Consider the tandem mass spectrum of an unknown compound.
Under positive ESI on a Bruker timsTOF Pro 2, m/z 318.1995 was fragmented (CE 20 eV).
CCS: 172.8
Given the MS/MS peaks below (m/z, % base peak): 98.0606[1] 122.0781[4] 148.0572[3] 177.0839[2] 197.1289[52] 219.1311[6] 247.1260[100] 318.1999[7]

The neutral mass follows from [M+H]+ as 318.1995 - 1.0073 = 317.1922 Da.
Accurate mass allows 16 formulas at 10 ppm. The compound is C15H25F2N3O2 (+2.3 ppm, 4 rings plus double bonds).
What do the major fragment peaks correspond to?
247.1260 C11H17F2N2O2+, loss of pyrrolidine (C4H9N)
219.1311 C10H17F2N2O+, loss of C5H9NO
197.1289 C10H17N2O2+, loss of C5H9F2N
122.0781 C5H10F2N+, loss of C10H16N2O2
Everything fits CC(C)(CNC(=O)N1CCCC1C(F)F)C(=O)N1CCCC1, a C15H25F2N3O2 molecule.
